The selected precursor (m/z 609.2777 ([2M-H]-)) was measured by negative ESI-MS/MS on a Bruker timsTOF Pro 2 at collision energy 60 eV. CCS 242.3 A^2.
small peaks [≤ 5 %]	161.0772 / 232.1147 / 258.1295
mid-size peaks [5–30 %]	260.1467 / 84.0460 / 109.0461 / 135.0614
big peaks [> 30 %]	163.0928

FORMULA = C17H20FNO3
FRAGMENTS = 163.0928 C11H12F-; 135.0614 C9H8F-; 109.0461 C7H6F-; 84.0460 C4H6NO-
RDBE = 8
SMILES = O=C(O)C1(C(=O)N2CCC(Cc3cccc(F)c3)CC2)CC1
NAME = 1-{4-[(3-fluorophenyl)methyl]piperidine-1-carbonyl}cyclopropane-1-carboxylic acid
